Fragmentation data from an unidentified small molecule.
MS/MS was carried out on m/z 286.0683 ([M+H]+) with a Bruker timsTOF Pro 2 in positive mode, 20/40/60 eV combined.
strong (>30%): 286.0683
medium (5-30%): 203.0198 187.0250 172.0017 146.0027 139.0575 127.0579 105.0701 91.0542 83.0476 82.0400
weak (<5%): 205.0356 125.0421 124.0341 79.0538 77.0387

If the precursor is [M+H]+, then M = 286.0683 - 1.0073 = 285.0610 Da.
39 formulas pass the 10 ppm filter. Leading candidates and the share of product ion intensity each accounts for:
C11H7N7O3 0.0 ppm, 65%
C11H15N3O2S2 +1.6 ppm, 92%
C8H11ClF3N5O +2.1 ppm, 72%
C8H16FN3O3S2 -2.4 ppm, 78%
C7H11F3N5O2P +2.7 ppm, 78%
C11H15N3O2S2 (+1.6 ppm, RDBE 6) gives the best fit to the product ions.
Fragment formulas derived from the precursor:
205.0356 C8H13O2S2+, loss of C3H3N3
203.0198 C8H11O2S2+, loss of C3H5N3
187.0250 C8H11OS2+, loss of C3H5N3O
146.0027 C3H4N3O2S+, loss of C8H12S
139.0575 C8H11S+, loss of C3H5N3O2S
127.0579 C7H11S+, loss of C4H5N3O2S
125.0421 C7H9S+, loss of C4H7N3O2S
124.0341 C7H8S+, loss of C4H8N3O2S
82.0400 C3H4N3+, loss of C8H12O2S2
Substructure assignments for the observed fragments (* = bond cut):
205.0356 *S(=O)(=O)c1ccc(C(C)(C)C)s1
203.0198 *S(=O)(=O)c1ccc(C(C)(C)C)s1
146.0027 *S(=O)(=O)Nc1cn[nH]c1
139.0575 *c1ccc(C(C)(C)C)s1
Answer: C11H15N3O2S2, CC(C)(C)c1ccc(S(=O)(=O)Nc2cn[nH]c2)s1
